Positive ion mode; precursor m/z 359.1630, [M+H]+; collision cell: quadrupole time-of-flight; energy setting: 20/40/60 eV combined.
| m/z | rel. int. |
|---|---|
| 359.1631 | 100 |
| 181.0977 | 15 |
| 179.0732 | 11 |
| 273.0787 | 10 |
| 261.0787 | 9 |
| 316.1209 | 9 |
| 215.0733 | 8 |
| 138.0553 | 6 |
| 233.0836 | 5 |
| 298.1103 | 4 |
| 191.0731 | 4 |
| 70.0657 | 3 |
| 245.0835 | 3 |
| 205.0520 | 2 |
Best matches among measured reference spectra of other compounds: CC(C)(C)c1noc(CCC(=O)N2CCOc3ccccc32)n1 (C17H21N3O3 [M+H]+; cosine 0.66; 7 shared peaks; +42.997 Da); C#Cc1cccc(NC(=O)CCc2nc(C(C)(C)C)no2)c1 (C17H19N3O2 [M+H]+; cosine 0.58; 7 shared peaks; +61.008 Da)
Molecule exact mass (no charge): 358.1554
Predicted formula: C17H19FN6O2
Formula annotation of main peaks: 316.1209 C15H15FN5O2+, 273.0787 C13H10FN4O2+, 261.0787 C12H10FN4O2+, 233.0836 C11H10FN4O+, 215.0733 C11H8FN4+, 181.0977 C9H13N2O2+, 179.0732 C8H8FN4+, 138.0553 C7H8NO2+
Which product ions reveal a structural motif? 70.0657 = pyrrolinium (proline/pyrrolidine immonium)
Please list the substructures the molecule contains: amide, lactam, tertiary amine, pyridine, pyrazole, aryl fluoride
Chemical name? N-[1-(3-fluoropyridin-2-yl)-1H-pyrazol-3-yl]-1-(1-methylazetidin-3-yl)-5-oxopyrrolidine-3-carboxamide
Elucidated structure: CN1CC(N2CC(C(=O)Nc3ccn(-c4ncccc4F)n3)CC2=O)C1
